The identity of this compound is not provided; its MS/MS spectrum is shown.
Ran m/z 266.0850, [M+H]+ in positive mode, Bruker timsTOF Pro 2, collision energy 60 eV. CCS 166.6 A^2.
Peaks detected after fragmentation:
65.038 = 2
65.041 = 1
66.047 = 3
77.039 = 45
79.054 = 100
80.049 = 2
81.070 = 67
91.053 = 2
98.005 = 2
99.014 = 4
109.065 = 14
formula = C13H15NO3S
smiles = COC(=O)c1csc(NC(=O)C2C3CCCC32)c1
